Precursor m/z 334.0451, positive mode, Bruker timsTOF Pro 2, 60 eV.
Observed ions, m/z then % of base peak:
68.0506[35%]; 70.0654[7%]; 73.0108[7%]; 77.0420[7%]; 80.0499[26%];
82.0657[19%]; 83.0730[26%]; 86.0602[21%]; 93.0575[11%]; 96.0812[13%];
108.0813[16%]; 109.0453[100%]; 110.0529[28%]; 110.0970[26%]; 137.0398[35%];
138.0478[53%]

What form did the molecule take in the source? [M+H]+
exact_mass_neutral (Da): 333.0376
Parent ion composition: C13H18BrFNO3+
To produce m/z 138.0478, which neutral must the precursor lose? C5H11BrNO2
Characteristic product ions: 109.0453 = fluorobenzyl
Proposed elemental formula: C13H17BrFNO3
How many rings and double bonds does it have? 5
Report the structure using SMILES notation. OCC1CC(O)CN1CCOc1cc(F)cc(Br)c1
